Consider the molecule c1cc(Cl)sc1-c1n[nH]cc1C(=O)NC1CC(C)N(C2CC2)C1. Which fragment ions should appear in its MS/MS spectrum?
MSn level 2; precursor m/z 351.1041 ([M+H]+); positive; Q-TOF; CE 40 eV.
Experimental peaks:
>30%	210.973
5-30%	183.962 141.139 124.113
<5%	155.967 82.066
Ion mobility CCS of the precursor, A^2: 183.2
